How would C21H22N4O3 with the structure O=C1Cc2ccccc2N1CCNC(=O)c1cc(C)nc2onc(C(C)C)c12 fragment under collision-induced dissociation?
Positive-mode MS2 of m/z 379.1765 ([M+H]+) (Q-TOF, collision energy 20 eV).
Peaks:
160.0760:999[C10H10NO+] 337.1298:623[C18H17N4O3+] 178.0614:115[C8H8N3O2+] 132.0811:77[C9H10N+] 379.1777:74[C21H23N4O3+] 220.1090:41[C11H14N3O2+]
Collision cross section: 195.4
